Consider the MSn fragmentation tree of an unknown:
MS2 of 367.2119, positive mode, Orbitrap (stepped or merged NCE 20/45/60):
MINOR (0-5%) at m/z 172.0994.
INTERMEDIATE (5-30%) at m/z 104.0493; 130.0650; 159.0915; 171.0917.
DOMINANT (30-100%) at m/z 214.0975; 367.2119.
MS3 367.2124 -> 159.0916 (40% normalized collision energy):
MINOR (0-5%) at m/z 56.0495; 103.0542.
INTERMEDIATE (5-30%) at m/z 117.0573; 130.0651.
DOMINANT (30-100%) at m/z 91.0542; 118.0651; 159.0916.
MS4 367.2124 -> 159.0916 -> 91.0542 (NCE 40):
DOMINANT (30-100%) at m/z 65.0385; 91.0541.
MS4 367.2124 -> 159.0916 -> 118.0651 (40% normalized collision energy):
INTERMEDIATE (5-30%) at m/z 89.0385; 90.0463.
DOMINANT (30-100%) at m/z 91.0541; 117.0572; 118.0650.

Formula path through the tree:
C21H27N4O2+ -(C11H16N2O2)-> C10H11N2+ -(C3H4N2)-> C7H7+
C21H27N4O2+ -(C11H16N2O2)-> C10H11N2+ -(C2H3N)-> C8H8N+
How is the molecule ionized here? [M+H]+. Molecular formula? C21H26N4O2. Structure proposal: COC1C2CC3CN(C(=O)NCc4cnc(C)n4-c4ccccc4)C1C3C2.
